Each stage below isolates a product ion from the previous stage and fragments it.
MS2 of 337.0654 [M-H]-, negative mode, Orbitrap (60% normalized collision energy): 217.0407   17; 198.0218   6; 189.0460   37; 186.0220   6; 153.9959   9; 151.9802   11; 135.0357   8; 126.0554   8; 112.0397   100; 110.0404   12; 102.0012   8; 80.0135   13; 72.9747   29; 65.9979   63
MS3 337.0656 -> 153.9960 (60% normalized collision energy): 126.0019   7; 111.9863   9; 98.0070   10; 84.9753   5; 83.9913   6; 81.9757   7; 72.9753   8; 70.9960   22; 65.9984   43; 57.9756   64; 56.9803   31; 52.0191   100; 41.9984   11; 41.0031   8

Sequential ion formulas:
C15H14FN2O4S- -(C9H10FNO2)-> C6H4NO2S-
Which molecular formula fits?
C15H15FN2O4S
Please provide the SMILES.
CCOC(=O)C=C1SCC(=O)N1CC(=O)Nc1cccc(F)c1
